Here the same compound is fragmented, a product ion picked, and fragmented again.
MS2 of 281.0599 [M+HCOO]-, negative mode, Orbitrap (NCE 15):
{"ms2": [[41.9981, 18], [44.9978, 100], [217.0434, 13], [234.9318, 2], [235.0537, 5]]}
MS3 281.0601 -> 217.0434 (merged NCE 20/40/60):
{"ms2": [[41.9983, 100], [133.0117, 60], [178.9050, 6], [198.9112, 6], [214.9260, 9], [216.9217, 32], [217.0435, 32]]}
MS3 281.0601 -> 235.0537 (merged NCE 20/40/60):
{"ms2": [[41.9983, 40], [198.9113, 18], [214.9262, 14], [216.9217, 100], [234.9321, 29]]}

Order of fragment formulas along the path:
C12H13N2O4S- -(CH4O3)-> C11H9N2OS-
C12H13N2O4S- -(CH2O2)-> C11H11N2O2S-
Formula	C11H12N2O2S
Smiles	CC(c1cc2ccccc2s1)N(O)C(N)=O
Name	Zileuton
